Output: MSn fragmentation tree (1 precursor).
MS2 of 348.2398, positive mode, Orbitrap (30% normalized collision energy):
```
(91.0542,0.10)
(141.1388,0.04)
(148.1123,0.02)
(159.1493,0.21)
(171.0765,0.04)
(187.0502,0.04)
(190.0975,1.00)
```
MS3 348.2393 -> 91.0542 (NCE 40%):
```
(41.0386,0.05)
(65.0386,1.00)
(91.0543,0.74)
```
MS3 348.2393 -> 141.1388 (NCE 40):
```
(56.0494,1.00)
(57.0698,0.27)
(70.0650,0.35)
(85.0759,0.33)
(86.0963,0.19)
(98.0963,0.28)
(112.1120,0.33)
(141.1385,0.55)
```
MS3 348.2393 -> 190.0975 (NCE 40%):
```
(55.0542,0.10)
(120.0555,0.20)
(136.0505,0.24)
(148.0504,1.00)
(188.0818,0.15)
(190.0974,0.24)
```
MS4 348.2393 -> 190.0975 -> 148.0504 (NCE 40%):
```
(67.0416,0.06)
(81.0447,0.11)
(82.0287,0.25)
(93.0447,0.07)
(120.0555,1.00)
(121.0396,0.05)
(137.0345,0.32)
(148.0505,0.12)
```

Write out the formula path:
C18H30N5O2+ -(C10H13N3O2)-> C8H17N2+
C18H30N5O2+ -(C8H18N2O)-> C10H12N3O+ -(C3H6)-> C7H6N3O+
Adduct: [M+H]+
Formula: C18H29N5O2
Smiles: c1ccnc(N2CCCC2)c1NC(=O)N1CCN(CC(C)(C)O)CC1
